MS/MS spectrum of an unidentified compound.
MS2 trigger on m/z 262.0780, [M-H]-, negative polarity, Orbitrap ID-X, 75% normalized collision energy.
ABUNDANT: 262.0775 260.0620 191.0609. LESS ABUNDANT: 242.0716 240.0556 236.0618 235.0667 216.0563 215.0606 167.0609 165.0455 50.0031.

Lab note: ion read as [M-H]-, so M = 262.0780 + 1.0073 = 263.0853 Da.
Formula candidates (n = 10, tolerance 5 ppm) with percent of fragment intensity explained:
C8H14FN5O2S +0.2 ppm, 52%
C6H8F3N9 -0.8 ppm, 86%
C9H18N3O2PS -1.7 ppm, 70%
C16H10FN3 -2.3 ppm, 94%
The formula C16H10FN3 best accounts for the observed fragments, at -2.3 ppm and RDBE 13.
Going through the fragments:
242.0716 C16H8N3-, loss of hydrogen fluoride (FH)
167.0609 C11H7N2-, loss of C5H2FN
165.0455 C11H5N2-, loss of C5H4FN
Substructures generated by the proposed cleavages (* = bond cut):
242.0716 *c1ccc(-c2ccc3c(c2)[nH]c2ccncc23)cn1
167.0609 *c1ccc2c(c1)[nH]c1ccncc12
165.0455 *c1ccc2c(c1)[nH]c1ccncc12
Correct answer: n1cc(-c2ccc3c(c2)[nH]c2ccncc23)ccc1F with formula C16H10FN3
Molecule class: Organoheterocyclic compounds > Indoles and derivatives > Pyridoindoles
